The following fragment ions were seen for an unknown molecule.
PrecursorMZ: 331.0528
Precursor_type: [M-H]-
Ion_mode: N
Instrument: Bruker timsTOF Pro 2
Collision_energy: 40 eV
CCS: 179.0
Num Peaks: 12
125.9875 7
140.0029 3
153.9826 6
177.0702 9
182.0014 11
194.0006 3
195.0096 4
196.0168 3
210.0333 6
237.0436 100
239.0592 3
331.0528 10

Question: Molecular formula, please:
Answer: C13H17ClN2O4S
Question: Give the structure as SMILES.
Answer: c1cc(O)c(Cl)cc1C(=O)N1CCN(S(=O)(=O)CC)CC1
